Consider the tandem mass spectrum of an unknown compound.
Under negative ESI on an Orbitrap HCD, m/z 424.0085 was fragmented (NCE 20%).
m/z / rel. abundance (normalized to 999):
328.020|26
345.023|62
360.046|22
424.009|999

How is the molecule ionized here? [M-H]-
Molecule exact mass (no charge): 425.0158
Give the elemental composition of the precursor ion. C18H15ClNO5S2-
Which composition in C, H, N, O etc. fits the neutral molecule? C18H16ClNO5S2
How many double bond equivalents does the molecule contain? 11
Groups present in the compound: ester, methoxy, aniline nitrogen, sulfonamide, benzene ring, thiophene, aryl chloride
Please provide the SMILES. COC(=O)c1sc2ccccc2c1S(=O)(=O)Nc1cc(C)c(Cl)cc1OC
